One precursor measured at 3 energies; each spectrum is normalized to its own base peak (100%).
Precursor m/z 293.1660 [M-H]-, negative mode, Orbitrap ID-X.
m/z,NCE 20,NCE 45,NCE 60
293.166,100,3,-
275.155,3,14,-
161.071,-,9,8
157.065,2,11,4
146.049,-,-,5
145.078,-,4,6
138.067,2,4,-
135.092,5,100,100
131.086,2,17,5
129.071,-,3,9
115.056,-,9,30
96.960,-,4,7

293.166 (C19H21N2O-) dominates at low energy and 135.092 (C8H11N2-) at high energy.
- Major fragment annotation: 275.155 C19H19N2-, 157.065 C11H9O-, 135.092 C8H11N2-, 131.086 C10H11-, 115.056 C9H7-
- Composition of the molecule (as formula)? C19H22N2O
- Annotated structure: Cc1cc(C)c(NC(=O)C2CC2c2ccccc2C)c(C)n1
